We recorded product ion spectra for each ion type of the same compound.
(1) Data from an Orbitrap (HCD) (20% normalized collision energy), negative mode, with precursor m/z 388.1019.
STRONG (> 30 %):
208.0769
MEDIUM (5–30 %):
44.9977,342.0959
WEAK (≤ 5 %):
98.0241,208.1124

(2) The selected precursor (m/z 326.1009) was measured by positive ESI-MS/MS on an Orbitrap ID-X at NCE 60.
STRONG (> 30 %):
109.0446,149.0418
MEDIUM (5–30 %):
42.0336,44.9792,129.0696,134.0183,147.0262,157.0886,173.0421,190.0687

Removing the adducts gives 343.1037 from 388.1019 as [M+HCOO]-, 343.1042 from 326.1009 as [M+H-H2O]+.
Give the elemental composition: C19H18FNO2S
Which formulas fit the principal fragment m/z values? from the [M+HCOO]- precursor, 342.0959 C19H17FNO2S-
Top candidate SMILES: C(C(=O)NCC(C)(O)c1cc2ccccc2s1)c1ccc(F)cc1
